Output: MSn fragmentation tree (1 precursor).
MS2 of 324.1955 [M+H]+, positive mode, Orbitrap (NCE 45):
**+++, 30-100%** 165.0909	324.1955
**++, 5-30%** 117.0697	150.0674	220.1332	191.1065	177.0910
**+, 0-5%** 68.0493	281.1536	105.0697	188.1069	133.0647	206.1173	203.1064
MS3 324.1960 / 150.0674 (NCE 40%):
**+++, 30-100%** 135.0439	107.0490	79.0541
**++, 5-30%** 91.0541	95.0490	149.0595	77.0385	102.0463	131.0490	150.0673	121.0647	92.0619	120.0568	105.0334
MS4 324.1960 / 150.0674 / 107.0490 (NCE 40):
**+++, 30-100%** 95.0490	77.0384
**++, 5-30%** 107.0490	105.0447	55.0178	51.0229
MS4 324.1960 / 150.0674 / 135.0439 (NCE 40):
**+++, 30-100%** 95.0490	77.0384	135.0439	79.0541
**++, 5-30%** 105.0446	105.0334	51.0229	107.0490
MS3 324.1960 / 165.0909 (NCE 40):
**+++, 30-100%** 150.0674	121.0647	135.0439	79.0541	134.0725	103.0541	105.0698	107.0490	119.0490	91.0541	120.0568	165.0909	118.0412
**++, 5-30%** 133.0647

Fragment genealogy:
C21H26NO2+, minus C12H16N gives C9H10O2+, minus C2H3O gives C7H7O+
C21H26NO2+, minus C12H16N gives C9H10O2+, minus CH3 gives C8H7O2+
C21H26NO2+, minus C11H13N gives C10H13O2+
Composition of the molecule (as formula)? C21H25NO2. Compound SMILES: COc1cc2c(cc1OC)C1CC(c3ccccc3)CCN1CC2.
